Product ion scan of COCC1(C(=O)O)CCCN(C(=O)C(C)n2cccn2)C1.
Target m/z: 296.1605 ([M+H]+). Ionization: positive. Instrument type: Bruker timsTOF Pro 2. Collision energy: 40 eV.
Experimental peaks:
FAINT (<5%) | 94.066 [C6H8N+], 122.060 [C7H8NO+], 122.097 [C8H12N+], 126.092 [C7H12NO+], 154.087 [C8H12NO2+], 154.124 [C9H16NO+], 156.103 [C8H14NO2+]
MODERATE (5-30%) | 124.077 [C7H10NO+], 128.108 [C7H14NO+], 200.129 [C10H18NO3+]
INTENSE (>30%) | 95.061 [C5H7N2+], 96.082 [C6H10N+]
